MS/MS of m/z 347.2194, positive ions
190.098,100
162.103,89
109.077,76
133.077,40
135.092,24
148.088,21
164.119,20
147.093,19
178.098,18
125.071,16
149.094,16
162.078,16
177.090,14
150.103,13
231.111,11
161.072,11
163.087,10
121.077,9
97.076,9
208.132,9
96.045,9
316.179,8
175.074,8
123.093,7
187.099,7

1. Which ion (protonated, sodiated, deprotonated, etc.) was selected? [M+H]+
2. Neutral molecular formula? C17H26N6O2
3. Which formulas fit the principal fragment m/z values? 190.098 C10H12N3O+, 162.103 C9H12N3+, 109.077 C6H9N2+
4. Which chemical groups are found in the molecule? lactam; secondary amine; pyrazole
5. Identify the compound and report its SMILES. Cc1c(C2C(NCc3noc(C(C)(C)C)n3)CC(=O)N2C)cnn1C
6. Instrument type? Bruker timsTOF Pro 2
7. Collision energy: 40 eV
8. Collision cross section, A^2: 188.8
